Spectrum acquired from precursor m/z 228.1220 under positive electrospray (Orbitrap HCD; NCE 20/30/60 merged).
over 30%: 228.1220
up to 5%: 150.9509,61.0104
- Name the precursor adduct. [M+Na]+
- Theoretical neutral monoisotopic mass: 205.1327
- Formula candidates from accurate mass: C10H15N5 (+0.2 ppm)
- Deduce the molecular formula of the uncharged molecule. C10H15N5
